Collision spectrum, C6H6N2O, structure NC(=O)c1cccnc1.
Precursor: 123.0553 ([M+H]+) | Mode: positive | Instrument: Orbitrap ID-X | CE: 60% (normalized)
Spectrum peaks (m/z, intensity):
mz,intensity
123.0552,4
96.0442,38
80.0493,100
79.0415,2
78.0337,9
68.0493,2
53.0385,45
51.0228,4
